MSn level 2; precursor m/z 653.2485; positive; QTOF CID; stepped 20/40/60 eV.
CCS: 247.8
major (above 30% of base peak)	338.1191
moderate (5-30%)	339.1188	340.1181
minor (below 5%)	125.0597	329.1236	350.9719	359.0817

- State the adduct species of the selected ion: [2M+Na]+
- Top-ranked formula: C18H21NO2S
- Annotated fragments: 338.1191 C18H21NNaO2S+
- Count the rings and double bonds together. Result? 9
- Canonical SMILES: c1(C(C)NC(=O)C(C)Sc2ccc(OC)cc2)ccccc1
